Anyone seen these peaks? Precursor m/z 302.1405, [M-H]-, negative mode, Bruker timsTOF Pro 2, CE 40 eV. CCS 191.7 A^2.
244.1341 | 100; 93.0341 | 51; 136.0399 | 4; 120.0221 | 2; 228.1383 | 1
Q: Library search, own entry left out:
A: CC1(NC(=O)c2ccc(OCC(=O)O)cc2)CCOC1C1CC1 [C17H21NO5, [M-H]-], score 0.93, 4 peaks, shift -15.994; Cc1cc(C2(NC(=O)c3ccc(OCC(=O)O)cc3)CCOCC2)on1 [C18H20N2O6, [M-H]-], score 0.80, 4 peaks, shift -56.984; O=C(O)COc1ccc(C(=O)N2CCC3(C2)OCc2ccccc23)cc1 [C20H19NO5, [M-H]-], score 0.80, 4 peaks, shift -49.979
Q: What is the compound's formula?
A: C17H21NO4
Q: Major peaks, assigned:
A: 244.1341 C15H18NO2-; 136.0399 C7H6NO2-; 93.0341 C6H5O-
Q: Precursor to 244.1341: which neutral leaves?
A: C2H2O2
Q: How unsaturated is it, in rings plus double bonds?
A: 8
Q: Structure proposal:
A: O=C(O)COc1ccc(C(=O)NC2CCC=CCCC2)cc1
